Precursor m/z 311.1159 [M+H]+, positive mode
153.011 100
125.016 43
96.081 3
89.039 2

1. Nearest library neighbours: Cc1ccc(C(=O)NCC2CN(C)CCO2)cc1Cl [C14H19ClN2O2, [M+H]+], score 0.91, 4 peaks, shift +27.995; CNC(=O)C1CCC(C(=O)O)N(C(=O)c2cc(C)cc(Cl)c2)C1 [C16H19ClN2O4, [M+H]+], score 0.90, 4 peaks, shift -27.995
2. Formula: C15H19ClN2O3
3. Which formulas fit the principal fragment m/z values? 153.011 C8H6ClO+, 125.016 C7H6Cl+, 96.081 C6H10N+
4. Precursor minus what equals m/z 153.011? C7H14N2O2
5. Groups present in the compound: amide; alcohol; benzene ring; piperidine; aryl chloride
6. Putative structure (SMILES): N1(C(=O)c2cccc(Cl)c2C)CCCC(O)(CC(N)=O)C1
7. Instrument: Bruker timsTOF Pro 2
8. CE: 40 eV
9. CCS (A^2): 167.7
